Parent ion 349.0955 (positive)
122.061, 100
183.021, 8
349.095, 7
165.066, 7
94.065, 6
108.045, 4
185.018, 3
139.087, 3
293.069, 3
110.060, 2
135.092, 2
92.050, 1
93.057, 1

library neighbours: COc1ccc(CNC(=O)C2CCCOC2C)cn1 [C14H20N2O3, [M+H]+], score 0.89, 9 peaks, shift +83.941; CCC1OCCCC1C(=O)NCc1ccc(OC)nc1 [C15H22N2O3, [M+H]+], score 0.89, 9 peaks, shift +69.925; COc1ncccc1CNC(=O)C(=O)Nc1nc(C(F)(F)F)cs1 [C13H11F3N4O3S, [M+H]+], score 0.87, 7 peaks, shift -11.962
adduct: [M+H]+
candidate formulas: C17H17ClN2O4 (+1.5 ppm), C11H22Cl2N2O6 (+7.8 ppm), C12H19F3O6S (+8.0 ppm); 108 CHNOPSFCl formulas within 10 ppm
formula: C17H17ClN2O4
fragments: 183.021 C9H8ClO2+; 165.066 C8H9N2O2+; 122.061 C7H8NO+
rdbe: 10
name: 2-(8-chloro-2,3-dihydro-1,4-benzodioxin-6-yl)-N-[(6-methoxypyridin-3-yl)methyl]acetamide
smiles: COc1ccc(CNC(=O)Cc2cc(Cl)c3c(c2)OCCO3)cn1
instrument: Bruker timsTOF Pro 2
collision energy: 40 eV
ccs: 176.2
